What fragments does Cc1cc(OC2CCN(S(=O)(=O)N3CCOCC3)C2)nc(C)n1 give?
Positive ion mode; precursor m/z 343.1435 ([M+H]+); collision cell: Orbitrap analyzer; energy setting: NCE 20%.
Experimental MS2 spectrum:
HIGH, over 30%	125.071 343.143
MID, 5 to 30%	72.081 84.044 219.080
LOW, up to 5%	147.117 155.118
